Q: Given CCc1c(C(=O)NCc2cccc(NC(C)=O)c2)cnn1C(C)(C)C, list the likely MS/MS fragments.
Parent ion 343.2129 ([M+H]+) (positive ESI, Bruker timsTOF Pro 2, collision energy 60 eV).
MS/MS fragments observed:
peak & peak_mz & Intensity \\
1 & 69.0460 & 2 \\
2 & 77.0394 & 13 \\
3 & 79.0550 & 17 \\
4 & 95.0612 & 7 \\
5 & 97.0767 & 4 \\
6 & 106.0657 & 100 \\
7 & 107.0497 & 6 \\
8 & 108.0327 & 3 \\
9 & 123.0557 & 37 \\
10 & 148.0764 & 20 \\
